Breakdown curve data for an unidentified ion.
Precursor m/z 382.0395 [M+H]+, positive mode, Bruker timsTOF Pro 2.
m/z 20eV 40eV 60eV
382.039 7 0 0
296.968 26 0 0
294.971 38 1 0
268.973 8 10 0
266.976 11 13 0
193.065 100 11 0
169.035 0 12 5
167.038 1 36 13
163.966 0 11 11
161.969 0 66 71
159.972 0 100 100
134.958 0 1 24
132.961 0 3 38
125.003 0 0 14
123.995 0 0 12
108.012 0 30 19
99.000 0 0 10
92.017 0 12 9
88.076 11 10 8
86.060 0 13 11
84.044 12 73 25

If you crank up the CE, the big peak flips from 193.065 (C6H13N2O3S+) to 159.972 (C6H4Cl2N+).
What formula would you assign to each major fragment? 294.971 C9H9Cl2N2O3S+, 266.976 C8H9Cl2N2O2S+, 193.065 C6H13N2O3S+, 159.972 C6H4Cl2N+, 123.995 C6H3ClN+, 108.012 C2H6NO2S+, 92.017 C2H6NOS+, 88.076 C4H10NO+. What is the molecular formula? C13H17Cl2N3O4S. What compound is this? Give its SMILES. CN(CC(=O)Nc1c(Cl)cccc1Cl)S(=O)(=O)N1CCOCC1.
